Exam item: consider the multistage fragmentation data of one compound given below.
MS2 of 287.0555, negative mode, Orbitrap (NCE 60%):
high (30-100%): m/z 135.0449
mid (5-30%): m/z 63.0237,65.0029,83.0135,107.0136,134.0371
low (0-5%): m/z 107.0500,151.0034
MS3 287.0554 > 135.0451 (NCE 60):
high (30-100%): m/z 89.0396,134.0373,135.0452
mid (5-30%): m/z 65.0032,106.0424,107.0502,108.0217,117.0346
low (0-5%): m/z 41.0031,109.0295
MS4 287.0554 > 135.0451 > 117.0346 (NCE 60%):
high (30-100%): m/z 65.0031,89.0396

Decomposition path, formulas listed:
C15H11O6- -(C7H4O4)-> C8H7O2- -(H2O)-> C8H5O-
1. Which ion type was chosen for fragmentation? [M-H]-
2. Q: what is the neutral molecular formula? C15H12O6
3. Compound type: Phenylpropanoids and polyketides > Flavonoids > Flavans
4. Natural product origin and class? Shikimates and Phenylpropanoids > Flavonoids > Flavanones
5. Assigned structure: Oc1cc(C2CC(=O)c3c(O)cc(O)cc3O2)ccc1O
6. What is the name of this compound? Eriodictyol
